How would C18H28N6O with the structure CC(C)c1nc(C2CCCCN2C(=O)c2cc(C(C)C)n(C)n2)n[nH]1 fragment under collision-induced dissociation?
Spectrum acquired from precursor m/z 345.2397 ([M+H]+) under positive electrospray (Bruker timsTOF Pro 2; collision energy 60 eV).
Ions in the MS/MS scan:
81.045 2
108.069 15
136.064 20
151.087 100
Collision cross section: 190.2
